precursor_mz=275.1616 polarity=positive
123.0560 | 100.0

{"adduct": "[M+H]+", "formula": "C13H18N6O", "fragments": "123.0560 C6H7N2O+", "groups": "amide; piperidine; pyrazole", "smiles": "Cc1c(C(=O)N2CCCC(n3ccnn3)C2)cnn1C", "name": "1-(1,5-dimethyl-1H-pyrazole-4-carbonyl)-3-(1H-1,2,3-triazol-1-yl)piperidine", "instrument": "Bruker timsTOF Pro 2", "collision_energy": "40 eV", "ccs": "159.6"}
